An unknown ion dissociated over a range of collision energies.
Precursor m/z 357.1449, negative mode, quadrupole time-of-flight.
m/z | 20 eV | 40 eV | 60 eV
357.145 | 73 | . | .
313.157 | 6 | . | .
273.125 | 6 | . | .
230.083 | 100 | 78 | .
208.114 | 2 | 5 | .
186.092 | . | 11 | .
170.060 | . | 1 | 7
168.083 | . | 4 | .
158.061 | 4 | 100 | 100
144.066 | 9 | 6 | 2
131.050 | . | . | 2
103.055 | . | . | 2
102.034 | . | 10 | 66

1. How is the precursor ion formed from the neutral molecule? [M-H]-
2. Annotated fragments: 186.092 C12H12NO-, 158.061 C10H8NO-, 102.034 C7H4N-
3. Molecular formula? C19H22N2O5
4. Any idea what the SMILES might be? Cc1nc(CCC(=O)N2CCOC(CC(=O)O)C2)oc1-c1ccccc1
